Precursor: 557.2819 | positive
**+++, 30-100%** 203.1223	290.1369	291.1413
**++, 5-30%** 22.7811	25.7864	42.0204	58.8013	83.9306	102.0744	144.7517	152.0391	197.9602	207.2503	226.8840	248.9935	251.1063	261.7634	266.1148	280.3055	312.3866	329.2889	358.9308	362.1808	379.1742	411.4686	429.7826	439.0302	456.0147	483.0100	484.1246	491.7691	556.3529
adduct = [2M+Na]+
neutral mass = 267.1471
formula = C14H21NO4
smiles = O=C(O)CCN(C(=O)C1CC=CC1)C1CCOCC1
instrument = Bruker timsTOF Pro 2
collision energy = 20/40/60 eV combined
ccs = 231.9
